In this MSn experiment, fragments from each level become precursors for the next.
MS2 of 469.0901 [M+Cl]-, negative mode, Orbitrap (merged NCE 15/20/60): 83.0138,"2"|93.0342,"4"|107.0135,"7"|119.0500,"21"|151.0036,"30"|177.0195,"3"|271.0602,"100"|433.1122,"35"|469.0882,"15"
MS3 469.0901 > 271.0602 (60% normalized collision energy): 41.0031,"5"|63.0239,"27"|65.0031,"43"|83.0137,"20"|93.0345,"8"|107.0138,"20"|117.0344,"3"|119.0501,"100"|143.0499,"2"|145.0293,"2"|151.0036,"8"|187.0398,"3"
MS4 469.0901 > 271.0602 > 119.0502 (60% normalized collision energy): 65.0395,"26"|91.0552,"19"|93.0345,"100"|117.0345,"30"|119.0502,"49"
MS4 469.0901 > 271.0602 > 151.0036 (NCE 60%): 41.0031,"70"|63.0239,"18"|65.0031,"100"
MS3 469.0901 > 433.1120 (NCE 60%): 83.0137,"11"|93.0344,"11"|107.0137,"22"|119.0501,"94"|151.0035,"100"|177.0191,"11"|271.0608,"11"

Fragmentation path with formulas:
C21H22ClO10- -(C6H11ClO5)-> C15H11O5- -(C7H4O4)-> C8H7O-
C21H22ClO10- -(C6H11ClO5)-> C15H11O5- -(C8H8O)-> C7H3O4-
C21H22ClO10- -(ClH)-> C21H21O10-
Formula	C21H22O10
Class	Flavonoid glycosides
Np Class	Shikimates and Phenylpropanoids / Flavonoids / Flavanones
Name	Prunin
Smiles	O=C1CC(c2ccc(O)cc2)Oc2cc(OC3OC(CO)C(O)C(O)C3O)cc(O)c21
Reported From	Prunus avium, Prunus davidiana, Prunus persica, Viscum coloratum, among others
